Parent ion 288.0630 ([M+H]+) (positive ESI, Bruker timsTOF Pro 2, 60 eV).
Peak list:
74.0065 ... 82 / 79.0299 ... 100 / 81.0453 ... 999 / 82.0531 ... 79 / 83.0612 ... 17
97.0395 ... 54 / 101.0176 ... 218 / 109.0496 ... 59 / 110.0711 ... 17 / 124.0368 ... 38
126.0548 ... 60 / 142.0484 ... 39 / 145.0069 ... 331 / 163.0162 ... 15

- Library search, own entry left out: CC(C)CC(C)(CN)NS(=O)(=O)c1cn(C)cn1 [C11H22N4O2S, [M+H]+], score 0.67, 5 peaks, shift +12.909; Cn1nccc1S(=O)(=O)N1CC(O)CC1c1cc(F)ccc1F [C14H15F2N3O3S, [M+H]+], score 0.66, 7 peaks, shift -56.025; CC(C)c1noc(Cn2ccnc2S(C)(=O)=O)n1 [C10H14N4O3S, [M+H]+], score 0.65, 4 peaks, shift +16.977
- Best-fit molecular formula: C8H12F3N3O3S
- Suggested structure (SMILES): CN(CC(O)C(F)(F)F)S(=O)(=O)c1cn(C)cn1
